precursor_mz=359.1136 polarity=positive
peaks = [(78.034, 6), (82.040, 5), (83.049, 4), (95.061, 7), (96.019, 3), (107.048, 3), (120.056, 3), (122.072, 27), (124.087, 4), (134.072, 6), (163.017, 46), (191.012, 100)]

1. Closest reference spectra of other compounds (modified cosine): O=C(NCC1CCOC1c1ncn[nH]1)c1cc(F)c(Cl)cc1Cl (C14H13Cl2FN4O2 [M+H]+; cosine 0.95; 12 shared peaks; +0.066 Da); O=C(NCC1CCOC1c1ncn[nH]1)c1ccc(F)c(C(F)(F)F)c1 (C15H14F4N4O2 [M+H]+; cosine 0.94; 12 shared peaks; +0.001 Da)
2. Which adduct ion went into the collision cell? [M+H]+
3. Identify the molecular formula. C15H14F4N4O2
4. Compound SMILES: O=C(NCC1CCOC1c1ncn[nH]1)c1cccc(C(F)(F)F)c1F
5. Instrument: Bruker timsTOF Pro 2
6. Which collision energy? 60 eV
7. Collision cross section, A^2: 178.3
